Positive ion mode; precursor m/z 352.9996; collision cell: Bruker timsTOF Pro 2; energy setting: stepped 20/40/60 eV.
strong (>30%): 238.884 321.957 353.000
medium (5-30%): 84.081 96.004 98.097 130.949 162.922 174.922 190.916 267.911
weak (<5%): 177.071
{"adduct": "[M+H]+", "neutral_mass": "351.9915", "precursor_ion": "C11H18BrN2O2S2+", "fragments": "321.957 C10H13BrNO2S2+, 267.911 C6H7BrNO2S2+, 238.884 C5H4BrO2S2+, 174.922 C5H4BrS+, 162.922 C4H4BrS+, 98.097 C6H12N+, 96.004 C5H4S+, 84.081 C5H10N+", "neutral_losses": "CH5N (methylamine) to 321.957", "formula": "C11H17BrN2O2S2", "rdbe": "4", "smiles": "CNCC1CCCN1S(=O)(=O)c1cc(C)c(Br)s1"}
